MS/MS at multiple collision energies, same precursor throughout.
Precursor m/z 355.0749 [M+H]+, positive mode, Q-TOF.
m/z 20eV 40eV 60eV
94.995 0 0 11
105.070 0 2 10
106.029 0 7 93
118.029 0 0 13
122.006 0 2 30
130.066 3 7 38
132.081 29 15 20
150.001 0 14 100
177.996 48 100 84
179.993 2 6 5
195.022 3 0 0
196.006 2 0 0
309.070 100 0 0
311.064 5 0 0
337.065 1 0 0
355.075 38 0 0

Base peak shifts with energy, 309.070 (C17H13N2O2S+) first, then 150.001 (C7H4NOS+) at the top of the ramp.
Question: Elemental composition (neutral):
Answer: C18H14N2O4S
Question: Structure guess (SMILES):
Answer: O=C(O)C1Cc2ccccc2CN1C(=O)c1csc(-c2ccoc2)n1
